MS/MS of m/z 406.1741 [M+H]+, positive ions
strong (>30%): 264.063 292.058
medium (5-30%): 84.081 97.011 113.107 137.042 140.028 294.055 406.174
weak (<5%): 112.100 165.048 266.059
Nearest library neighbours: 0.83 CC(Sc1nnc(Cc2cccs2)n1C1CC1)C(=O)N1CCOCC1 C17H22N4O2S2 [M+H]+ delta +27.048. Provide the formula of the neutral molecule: C19H27N5OS2. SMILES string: CCN1CCN(C(=O)C(C)Sc2nnc(Cc3cccs3)n2C2CC2)CC1. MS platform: Bruker timsTOF Pro 2. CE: stepped 20/40/60 eV. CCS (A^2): 189.5.
